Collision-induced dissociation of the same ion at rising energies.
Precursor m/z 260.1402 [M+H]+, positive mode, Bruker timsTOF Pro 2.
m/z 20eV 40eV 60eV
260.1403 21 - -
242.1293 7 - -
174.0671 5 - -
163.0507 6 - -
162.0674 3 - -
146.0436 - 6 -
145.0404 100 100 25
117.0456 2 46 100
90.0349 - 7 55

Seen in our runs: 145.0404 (C8H5N2O+) tops the low-energy scan, 117.0456 (C7H5N2+) tops the high-energy scan.
Product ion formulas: 145.0404 C8H5N2O+, 117.0456 C7H5N2+
Give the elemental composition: C14H17N3O2
What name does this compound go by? N-(2-cyclobutyl-2-hydroxyethyl)-1H-pyrrolo[2,3-b]pyridine-2-carboxamide
Canonical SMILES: O=C(NCC(O)C1CCC1)c1cc2cccnc2[nH]1
